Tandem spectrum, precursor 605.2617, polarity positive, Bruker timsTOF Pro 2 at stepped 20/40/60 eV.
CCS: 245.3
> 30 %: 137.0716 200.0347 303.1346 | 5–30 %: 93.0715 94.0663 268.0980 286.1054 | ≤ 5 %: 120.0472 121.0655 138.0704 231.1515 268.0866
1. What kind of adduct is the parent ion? [2M+H]+
2. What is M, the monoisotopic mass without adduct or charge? 302.1267
3. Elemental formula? C16H18N2O4
4. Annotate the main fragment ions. 121.0655 C8H9O+, 94.0663 C6H8N+, 93.0715 C7H9+
5. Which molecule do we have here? 2-[(3-carbamoylphenyl)carbamoyl]spiro[3.3]heptane-2-carboxylic acid
6. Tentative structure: NC(=O)c1cccc(NC(=O)C2(C(=O)O)CC3(CCC3)C2)c1
